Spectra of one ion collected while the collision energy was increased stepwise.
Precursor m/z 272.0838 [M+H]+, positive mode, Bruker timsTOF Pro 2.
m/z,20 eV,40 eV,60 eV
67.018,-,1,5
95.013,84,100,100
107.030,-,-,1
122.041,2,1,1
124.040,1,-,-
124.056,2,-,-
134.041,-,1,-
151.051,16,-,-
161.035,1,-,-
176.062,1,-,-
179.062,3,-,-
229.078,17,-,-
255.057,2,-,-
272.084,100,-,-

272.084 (C14H11FN3O2+) rules the low-energy spectrum, and 95.013 (C5H3O2+) rules the high-energy one.
Q: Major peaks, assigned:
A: 95.013 C5H3O2+
Q: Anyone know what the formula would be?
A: C14H10FN3O2
Q: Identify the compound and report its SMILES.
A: O=C(Nc1cnn(-c2ccccc2F)c1)c1ccoc1
